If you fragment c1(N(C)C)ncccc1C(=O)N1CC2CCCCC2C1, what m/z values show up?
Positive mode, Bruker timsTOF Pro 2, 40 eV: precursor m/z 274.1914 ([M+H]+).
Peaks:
149.071:100 131.061:2 122.060:4 121.077:23 121.040:3 119.060:3 104.050:3 94.065:7 92.049:5 80.049:6 78.034:10
Ion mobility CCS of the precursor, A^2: 166.8
